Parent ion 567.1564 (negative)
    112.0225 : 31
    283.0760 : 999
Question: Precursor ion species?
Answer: [2M-H]-
Question: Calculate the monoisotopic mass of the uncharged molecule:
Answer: 284.0831
Question: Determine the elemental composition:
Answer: C12H16N2O4S
Question: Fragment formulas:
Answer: 283.0760 C12H15N2O4S-, 112.0225 C5H6NS-
Question: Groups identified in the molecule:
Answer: carboxylic acid, amide, morpholine, thiazole
Question: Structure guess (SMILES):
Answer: Cc1nc(C)c(C(=O)N2CCOC(CC(=O)O)C2)s1
Question: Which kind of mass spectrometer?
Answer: Bruker timsTOF Pro 2
Question: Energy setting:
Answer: 20 eV
Question: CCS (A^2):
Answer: 224.9
